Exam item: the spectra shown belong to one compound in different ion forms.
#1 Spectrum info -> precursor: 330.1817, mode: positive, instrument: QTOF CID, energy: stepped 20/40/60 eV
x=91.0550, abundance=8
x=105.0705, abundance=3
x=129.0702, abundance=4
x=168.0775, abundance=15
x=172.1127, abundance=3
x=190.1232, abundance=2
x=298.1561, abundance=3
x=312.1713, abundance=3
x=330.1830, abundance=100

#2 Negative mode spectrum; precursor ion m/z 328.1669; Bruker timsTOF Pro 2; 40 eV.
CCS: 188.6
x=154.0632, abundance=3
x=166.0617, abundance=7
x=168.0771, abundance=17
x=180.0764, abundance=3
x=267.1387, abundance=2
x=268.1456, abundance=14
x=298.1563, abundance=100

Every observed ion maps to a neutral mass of 329.1744 from 330.1817 as [M+H]+, 329.1742 from 328.1669 as [M-H]-.
Best-fit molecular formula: C18H23N3O3
Assign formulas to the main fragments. from the [M+H]+ precursor, 298.1561 C17H20N3O2+; 168.0775 C7H10N3O2+; 129.0702 C10H9+; 91.0550 C7H7+
Output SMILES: COCc1nc(O)cc(N2CCC(CO)(c3ccccc3)CC2)n1
